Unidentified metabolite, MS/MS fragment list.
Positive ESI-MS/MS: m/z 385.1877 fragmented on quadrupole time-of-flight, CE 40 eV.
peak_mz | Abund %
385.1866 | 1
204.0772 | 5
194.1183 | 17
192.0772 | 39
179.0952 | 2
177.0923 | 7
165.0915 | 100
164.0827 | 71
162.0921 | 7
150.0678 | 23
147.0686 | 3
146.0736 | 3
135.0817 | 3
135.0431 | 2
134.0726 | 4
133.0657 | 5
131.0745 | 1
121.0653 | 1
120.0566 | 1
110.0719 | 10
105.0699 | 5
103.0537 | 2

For [M+H]+ the neutral molecule weighs 385.1877 - 1.0073 = 384.1804.
Formula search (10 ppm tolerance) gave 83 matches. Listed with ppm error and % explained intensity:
C13H24N10O2S 0.0 ppm, 100%
C17H25FN4O5 -1.2 ppm, 100%
C20H24N4O4 +1.7 ppm, 100%
C18H29N2O5P -2.6 ppm, 100%
Candidate C20H24N4O4 preferred (+1.7 ppm, RDBE 11); candidates such as C13H24N10O2S achieve the same coverage only with more heteroatom kinds.
Subformula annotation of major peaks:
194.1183 C11H16NO2+, loss of C9H9N3O2
192.0772 C9H10N3O2+, loss of C11H15NO2
165.0915 C10H13O2+, loss of C10H12N4O2
164.0827 C8H10N3O+, loss of C12H15NO3
162.0921 C10H12NO+, loss of C10H13N3O3
150.0678 C7H8N3O+, loss of C13H17NO3
110.0719 C5H8N3+, loss of C15H17NO4
Q: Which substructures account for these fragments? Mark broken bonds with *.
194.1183 *CN(*)CCc1ccc(OC)c(OC)c1
192.0772 *C(=O)CC(*)C(=O)Nc1ccc(N)nc1
165.0915 *CCc1ccc(OC)c(OC)c1
150.0678 *C(*)C(=O)Nc1ccc(N)nc1
Verdict: COc1ccc(CCN2CC(C(=O)Nc3ccc(N)nc3)CC2=O)cc1OC (formula C20H24N4O4).
Isomeric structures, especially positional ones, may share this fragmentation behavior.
